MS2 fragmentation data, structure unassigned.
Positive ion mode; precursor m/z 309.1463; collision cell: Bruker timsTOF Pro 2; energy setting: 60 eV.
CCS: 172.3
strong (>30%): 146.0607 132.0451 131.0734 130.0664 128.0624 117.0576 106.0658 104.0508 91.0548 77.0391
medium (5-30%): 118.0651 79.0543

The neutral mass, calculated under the [M+H]+ assumption, is 309.1463 - 1.0073 = 308.1390 Da.
Of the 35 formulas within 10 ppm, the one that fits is C16H16N6O (+1.5 ppm, RDBE 12).
Fragment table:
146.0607 C9H8NO+, loss of C7H9N5
132.0451 C8H6NO+, loss of C8H11N5
131.0734 C9H9N+, loss of C7H8N5O
130.0664 C9H8N+, loss of C7H9N5O
117.0576 C8H7N+, loss of C8H10N5O
106.0658 C7H8N+, loss of C9H9N5O
104.0508 C7H6N+, loss of C9H11N5O
91.0548 C7H7+, loss of C9H10N6O; benzyl/tropylium
77.0391 C6H5+, loss of C10H12N6O; phenyl
Hit: N-{3-[({1H-pyrazolo[3,4-d]pyrimidin-4-yl}amino)methyl]phenyl}cyclopropanecarboxamide, C16H16N6O, [nH]1ncc2c(NCc3cccc(NC(=O)C4CC4)c3)ncnc12
